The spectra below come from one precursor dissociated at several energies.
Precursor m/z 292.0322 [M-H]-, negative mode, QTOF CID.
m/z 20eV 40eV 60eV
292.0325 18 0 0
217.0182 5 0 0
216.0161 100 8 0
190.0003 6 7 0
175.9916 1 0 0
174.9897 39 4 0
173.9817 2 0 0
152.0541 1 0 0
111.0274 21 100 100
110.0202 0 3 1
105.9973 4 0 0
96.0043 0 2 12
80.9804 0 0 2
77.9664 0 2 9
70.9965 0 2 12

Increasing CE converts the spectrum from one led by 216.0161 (C8H10NO2S2-) to one led by 111.0274 (C6H7S-).
Fragments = 216.0161 C8H10NO2S2-, 174.9897 C6H7O2S2-, 111.0274 C6H7S-, 96.0043 C5H4S-
Formula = C10H15NO5S2
Smiles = COCC(NS(=O)(=O)c1cc(C)c(C)s1)C(=O)O
